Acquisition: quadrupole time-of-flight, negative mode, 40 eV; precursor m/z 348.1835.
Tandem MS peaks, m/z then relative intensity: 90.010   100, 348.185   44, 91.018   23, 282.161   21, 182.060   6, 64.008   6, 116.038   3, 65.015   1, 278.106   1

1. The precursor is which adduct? [M-H]-
2. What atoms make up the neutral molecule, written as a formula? C20H23N5O
3. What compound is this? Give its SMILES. N#Cc1cnn(-c2ccc(C(=O)N3CCCC3C3CCCC3)cc2)c1N
